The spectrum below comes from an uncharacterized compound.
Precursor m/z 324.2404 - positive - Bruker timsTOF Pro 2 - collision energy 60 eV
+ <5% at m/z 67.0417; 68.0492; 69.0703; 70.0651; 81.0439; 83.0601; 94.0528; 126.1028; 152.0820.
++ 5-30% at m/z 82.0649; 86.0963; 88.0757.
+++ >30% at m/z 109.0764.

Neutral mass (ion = [M+H]+): 324.2404 - 1.0073 = 323.2331 Da.
We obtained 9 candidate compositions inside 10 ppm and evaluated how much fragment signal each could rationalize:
C14H34N3O3P -2.0 ppm, 16%
C16H29N5O2 +3.1 ppm, 100%
C11H30ClN9 +5.7 ppm, 16%
C11H27F2N9 -8.1 ppm, 30%
C21H29N3 -9.4 ppm, 91%
C16H29N5O2 explains m/z 88.0757 as C4H10NO+, a fragment for which C21H29N3 has no subformula.
Fragment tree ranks C16H29N5O2 first (+3.1 ppm, RDBE 5).
Taking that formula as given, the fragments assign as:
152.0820 C7H10N3O+, loss of C9H20N2O
109.0764 C6H9N2+, loss of C10H21N3O2
88.0757 C4H10NO+, loss of C12H20N4O
86.0963 C5H12N+, loss of C11H18N4O2
82.0649 C5H8N+, loss of C11H22N4O2
Q: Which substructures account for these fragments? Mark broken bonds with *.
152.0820 *C(=O)NCCc1cnn(C)c1
109.0764 *CCc1cnn(C)c1
88.0757 *N1CCOCC1
86.0963 *NCC(*)(C)CC
The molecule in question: 3-[2-(1-methyl-1H-pyrazol-4-yl)ethyl]-1-[2-methyl-2-(morpholin-4-yl)butyl]urea (C16H29N5O2), SMILES CCC(C)(CNC(=O)NCCc1cnn(C)c1)N1CCOCC1.
